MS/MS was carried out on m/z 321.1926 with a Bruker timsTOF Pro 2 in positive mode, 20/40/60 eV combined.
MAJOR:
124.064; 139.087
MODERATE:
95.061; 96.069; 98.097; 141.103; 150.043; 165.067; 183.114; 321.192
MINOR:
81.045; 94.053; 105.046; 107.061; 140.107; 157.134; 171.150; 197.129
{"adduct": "[M+H]+", "fragments": "165.067 C8H9N2O2+, 150.043 C7H6N2O2+, 139.087 C7H11N2O+, 124.064 C6H8N2O+, 98.097 C6H12N+", "formula": "C16H24N4O3", "groups": "amide, methoxy, urea, pyridine, piperidine", "smiles": "COc1ncc(C)cc1NC(=O)NCC1CCN(C(C)=O)CC1"}
